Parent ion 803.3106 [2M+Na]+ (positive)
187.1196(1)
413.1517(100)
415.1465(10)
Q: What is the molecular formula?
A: C20H26N2O4S
Q: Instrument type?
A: Bruker timsTOF Pro 2
Q: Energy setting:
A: 20/40/60 eV combined
Q: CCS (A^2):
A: 291.2
